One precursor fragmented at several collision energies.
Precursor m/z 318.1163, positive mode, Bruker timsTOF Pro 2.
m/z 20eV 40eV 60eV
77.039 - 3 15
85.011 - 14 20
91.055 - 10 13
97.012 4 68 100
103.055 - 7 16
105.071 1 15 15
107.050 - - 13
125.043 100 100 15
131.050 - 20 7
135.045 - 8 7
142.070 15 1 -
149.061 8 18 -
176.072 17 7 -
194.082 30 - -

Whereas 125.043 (C7H9S+) is the most intense fragment under gentle conditions, 97.012 (C5H5S+) prevails under harsh ones.
Adduct	[M+H]+
Fragments	194.082 C10H12NO3+; 176.072 C10H10NO2+; 149.061 C9H9O2+; 142.070 C7H12NS+; 131.050 C9H7O+; 125.043 C7H9S+; 107.050 C7H7O+; 105.071 C8H9+
Formula	C17H19NO3S
Smiles	C(=O)(CCc1ccc(C(=O)O)cc1)NCC(C)c1cccs1
Name	4-(2-{[2-(thiophen-2-yl)propyl]carbamoyl}ethyl)benzoic acid
